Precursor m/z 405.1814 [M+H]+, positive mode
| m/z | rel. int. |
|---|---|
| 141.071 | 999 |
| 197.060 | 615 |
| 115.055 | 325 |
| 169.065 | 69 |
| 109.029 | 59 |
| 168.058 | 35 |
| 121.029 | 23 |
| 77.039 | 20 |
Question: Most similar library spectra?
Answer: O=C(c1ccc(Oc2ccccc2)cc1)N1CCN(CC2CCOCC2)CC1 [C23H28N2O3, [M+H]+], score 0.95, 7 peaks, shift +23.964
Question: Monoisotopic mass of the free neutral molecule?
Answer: 404.1736
Question: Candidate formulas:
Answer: C24H24N2O4 (+1.3 ppm), C15H27F3N2O7 (-7.2 ppm), C21H26ClFN4O (-9.4 ppm), C18H29FN2O5S (-9.9 ppm); 129 CHNOPSFCl formulas within 10 ppm
Question: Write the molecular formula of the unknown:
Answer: C24H24N2O4
Question: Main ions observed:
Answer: 197.060 C13H9O2+, 169.065 C12H9O+, 168.058 C12H8O+, 141.071 C11H9+, 109.029 C6H5O2+
Question: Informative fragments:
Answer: 77.039 = phenyl
Question: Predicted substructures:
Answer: amide, benzene ring, piperidine, furan
Question: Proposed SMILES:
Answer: Cc1occc1C(=O)NC1CCN(C(=O)c2ccc(Oc3ccccc3)cc2)CC1
Question: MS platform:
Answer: Bruker timsTOF Pro 2
Question: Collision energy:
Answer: 60 eV
Question: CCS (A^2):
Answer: 208.2
